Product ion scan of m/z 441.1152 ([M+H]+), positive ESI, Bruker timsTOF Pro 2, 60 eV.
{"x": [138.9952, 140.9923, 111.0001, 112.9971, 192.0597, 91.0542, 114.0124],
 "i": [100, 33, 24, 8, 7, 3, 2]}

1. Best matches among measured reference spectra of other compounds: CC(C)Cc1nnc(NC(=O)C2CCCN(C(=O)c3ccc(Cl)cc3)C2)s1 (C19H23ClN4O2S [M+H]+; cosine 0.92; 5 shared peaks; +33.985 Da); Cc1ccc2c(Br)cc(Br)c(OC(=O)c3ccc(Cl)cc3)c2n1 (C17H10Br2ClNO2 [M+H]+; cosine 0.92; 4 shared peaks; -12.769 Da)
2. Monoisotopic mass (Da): 440.1074
3. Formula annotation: C22H21ClN4O2S
4. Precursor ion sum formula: C22H22ClN4O2S+
5. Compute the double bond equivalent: 14
6. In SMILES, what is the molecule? c1ccccc1Cc1nnc(NC(=O)C2CCCN(C(=O)c3ccc(Cl)cc3)C2)s1
